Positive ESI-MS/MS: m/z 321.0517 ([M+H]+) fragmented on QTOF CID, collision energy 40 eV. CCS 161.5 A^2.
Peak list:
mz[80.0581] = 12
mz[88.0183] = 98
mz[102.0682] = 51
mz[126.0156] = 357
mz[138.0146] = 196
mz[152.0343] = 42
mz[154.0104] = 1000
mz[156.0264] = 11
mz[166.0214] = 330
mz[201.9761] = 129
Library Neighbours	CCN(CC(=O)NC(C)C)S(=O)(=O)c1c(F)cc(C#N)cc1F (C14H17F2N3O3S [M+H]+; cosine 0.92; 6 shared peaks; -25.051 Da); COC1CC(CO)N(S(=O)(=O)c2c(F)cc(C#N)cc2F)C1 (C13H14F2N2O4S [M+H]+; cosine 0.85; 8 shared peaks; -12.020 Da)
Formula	C12H11F3N2O3S
Smiles	N#Cc1cc(F)c(S(=O)(=O)N2CC(F)CC2CO)c(F)c1
